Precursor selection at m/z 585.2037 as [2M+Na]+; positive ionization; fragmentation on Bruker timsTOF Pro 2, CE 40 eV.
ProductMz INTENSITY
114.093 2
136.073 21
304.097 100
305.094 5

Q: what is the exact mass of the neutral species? 281.1063. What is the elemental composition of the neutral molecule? C14H16FNO4. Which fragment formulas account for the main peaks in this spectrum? 136.073 C6H11NNaO+. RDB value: 7. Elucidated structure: O=C(c1ccccc1F)N1CCCC1(COC)C(=O)O.
